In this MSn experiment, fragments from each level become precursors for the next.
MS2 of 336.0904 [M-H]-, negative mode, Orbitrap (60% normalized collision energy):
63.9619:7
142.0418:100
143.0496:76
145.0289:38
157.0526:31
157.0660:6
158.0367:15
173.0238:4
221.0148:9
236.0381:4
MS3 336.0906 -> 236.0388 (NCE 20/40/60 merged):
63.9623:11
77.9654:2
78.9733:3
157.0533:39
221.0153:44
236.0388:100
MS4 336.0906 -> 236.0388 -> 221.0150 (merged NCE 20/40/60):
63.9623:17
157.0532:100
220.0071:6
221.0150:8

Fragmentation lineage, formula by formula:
C16H18NO5S- -(C5H8O2)-> C11H10NO3S- -(CH3)-> C10H7NO3S-
Formula	C16H19NO5S
Name	(2R)-2-(4-methoxynaphthalene-1-sulfonamido)-3-methylbutanoic acid
Smiles	COc1ccc(S(=O)(=O)NC(C(=O)O)C(C)C)c2ccccc12
